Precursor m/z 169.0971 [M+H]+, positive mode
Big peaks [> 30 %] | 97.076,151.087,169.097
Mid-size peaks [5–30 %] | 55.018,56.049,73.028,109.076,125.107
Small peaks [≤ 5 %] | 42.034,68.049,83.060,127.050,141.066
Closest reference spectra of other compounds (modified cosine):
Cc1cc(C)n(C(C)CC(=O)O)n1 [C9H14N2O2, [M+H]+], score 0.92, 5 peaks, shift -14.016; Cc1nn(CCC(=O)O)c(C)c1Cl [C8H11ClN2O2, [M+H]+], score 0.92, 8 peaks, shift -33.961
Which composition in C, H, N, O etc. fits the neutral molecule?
C8H12N2O2
Deduce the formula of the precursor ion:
C8H13N2O2+
Peak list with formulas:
151.087 C8H11N2O+; 141.066 C6H9N2O2+; 125.107 C7H13N2+; 109.076 C6H9N2+; 97.076 C5H9N2+; 73.028 C3H5O2+; 55.018 C3H3O+
Assigned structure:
Cc1cc(C)n(CCC(=O)O)n1
Instrument:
Orbitrap ID-X
Collision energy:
NCE 20/30/60 merged
